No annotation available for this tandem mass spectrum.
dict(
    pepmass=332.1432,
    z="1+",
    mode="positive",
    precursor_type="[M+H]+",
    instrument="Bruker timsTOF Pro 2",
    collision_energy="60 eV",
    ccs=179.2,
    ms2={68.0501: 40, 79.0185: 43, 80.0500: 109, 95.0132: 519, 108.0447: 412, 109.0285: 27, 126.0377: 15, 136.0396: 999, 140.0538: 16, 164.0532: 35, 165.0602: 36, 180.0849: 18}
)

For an [M+H]+ ion, the uncharged species has mass 332.1432 - 1.0073 = 331.1359 Da.
Formula: C17H21N3O2S, +1.4 ppm, RDBE 9 (one of 51 candidates at 10 ppm).
Product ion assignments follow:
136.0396 C7H6NO2+, loss of C10H16N2S
108.0447 C6H6NO+, loss of C11H16N2OS
80.0500 C5H6N+, loss of C12H16N2O2S
79.0185 C5H3O+, loss of C12H19N3OS
68.0501 C4H6N+, loss of C13H16N2O2S
What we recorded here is 5-[3-(4-ethyl-1,3-thiazol-2-yl)piperidine-1-carbonyl]-1-methyl-1,2-dihydropyridin-2-one, with formula C17H21N3O2S and SMILES CCc1csc(C2CCCN(C(=O)c3ccc(=O)n(C)c3)C2)n1.
